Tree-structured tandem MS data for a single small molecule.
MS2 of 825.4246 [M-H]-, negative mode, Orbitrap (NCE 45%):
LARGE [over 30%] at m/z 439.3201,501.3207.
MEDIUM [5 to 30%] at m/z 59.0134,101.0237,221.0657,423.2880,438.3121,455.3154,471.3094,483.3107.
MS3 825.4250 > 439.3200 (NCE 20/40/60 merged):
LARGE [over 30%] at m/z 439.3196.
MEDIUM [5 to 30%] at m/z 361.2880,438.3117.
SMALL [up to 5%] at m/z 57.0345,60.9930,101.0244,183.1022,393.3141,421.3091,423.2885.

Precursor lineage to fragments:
C42H65O16- -(C13H22O13)-> C29H43O3-
Question: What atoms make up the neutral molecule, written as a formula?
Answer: C42H66O16
Question: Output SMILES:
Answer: CC1(C)CCC2(C(=O)OC3OC(COC4OC(CO)C(O)C(O)C4O)C(O)C(O)C3O)CCC3(C)C(=CCC4C5(C)CCC(O)C(C)(C(=O)O)C5CCC43C)C2C1O
